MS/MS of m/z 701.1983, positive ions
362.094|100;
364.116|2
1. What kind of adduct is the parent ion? [2M+Na]+
2. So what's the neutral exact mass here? 339.1053
3. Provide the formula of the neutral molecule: C15H18FN3O3S
4. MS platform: Bruker timsTOF Pro 2
5. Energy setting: 40 eV
6. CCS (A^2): 269.7
